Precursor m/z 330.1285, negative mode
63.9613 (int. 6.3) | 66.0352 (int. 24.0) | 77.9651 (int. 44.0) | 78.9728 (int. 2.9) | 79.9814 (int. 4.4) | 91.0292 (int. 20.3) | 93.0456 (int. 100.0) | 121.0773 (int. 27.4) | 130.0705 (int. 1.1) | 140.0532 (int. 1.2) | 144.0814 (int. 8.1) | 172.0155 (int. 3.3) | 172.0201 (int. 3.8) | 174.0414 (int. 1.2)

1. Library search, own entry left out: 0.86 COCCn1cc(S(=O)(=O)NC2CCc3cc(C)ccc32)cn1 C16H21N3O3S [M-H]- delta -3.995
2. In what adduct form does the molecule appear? [M-H]-
3. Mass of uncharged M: 331.1354
4. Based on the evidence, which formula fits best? C17H21N3O2S
5. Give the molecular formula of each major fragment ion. 121.0773 C7H9N2-; 93.0456 C5H5N2-; 77.9651 NO2S-
6. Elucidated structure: Cc1ccc2c(c1)CCC2NS(=O)(=O)c1cnn(C2CCC2)c1
7. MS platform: Bruker timsTOF Pro 2
8. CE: 60 eV
9. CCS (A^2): 185.9
